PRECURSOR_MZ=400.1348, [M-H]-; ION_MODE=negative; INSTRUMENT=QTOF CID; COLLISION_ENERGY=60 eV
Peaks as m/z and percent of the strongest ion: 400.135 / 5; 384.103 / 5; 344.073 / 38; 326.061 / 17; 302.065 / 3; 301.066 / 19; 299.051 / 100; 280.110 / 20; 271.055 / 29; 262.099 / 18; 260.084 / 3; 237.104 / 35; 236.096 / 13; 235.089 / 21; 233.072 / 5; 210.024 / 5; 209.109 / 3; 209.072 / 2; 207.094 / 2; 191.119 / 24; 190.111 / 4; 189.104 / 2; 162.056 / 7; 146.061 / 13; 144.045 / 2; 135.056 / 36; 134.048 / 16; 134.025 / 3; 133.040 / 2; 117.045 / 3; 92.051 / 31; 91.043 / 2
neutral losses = C4H8 (butene) to 344.073
formula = C20H23N3O4S
smiles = CC(C)(C)NC(=O)c1ccc(NS(=O)(=O)c2ccc3c(c2)CCC(=O)N3)cc1
